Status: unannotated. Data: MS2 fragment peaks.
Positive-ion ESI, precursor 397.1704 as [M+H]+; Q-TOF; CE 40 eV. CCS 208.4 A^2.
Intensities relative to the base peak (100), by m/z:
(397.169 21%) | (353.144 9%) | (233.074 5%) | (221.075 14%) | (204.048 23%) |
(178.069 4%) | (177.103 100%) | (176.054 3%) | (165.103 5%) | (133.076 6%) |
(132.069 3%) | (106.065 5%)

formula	C21H24N4O2S
smiles	Cc1cc(C)c2c(C)c(C(=O)NCc3ccc(N4CCOCC4)nc3)sc2n1
